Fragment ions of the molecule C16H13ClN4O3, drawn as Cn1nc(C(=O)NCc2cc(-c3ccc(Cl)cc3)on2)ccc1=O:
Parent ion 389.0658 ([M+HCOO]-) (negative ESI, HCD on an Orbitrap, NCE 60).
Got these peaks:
over 30%: [44.998; 65.998; 135.995; 178.005]
5 to 30%: [41.003 [C2HO-]]
up to 5%: [179.984]
